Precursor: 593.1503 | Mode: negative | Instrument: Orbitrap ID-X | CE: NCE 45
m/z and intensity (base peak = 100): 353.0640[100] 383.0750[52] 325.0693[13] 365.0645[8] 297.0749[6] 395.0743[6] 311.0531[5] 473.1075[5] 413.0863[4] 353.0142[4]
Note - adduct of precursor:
[M-H]-
What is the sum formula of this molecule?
C27H30O15
Compound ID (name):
Paniculatin
Which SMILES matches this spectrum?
O=c1c(-c2ccc(O)cc2)coc2c(C3OC(CO)C(O)C(O)C3O)c(O)c(C3OC(CO)C(O)C(O)C3O)c(O)c12
Name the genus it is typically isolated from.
Murraya
